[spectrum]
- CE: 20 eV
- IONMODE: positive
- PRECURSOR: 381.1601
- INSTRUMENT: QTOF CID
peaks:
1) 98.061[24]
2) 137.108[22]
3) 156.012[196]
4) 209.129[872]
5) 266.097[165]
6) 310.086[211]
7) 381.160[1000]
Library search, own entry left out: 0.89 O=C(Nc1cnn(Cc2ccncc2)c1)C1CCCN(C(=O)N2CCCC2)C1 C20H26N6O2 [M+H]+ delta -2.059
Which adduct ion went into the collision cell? [M+H]+
Formula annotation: C17H24N4O4S
Structural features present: carboxylic acid; amide; urea; piperidine; pyrrolidine; thiazole
Q: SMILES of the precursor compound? CC(NC(=O)C1CCCN(C(=O)N2CCCC2)C1)c1ncc(C(=O)O)s1
Proposed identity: 2-(1-{[1-(pyrrolidine-1-carbonyl)piperidin-3-yl]formamido}ethyl)-1,3-thiazole-5-carboxylic acid
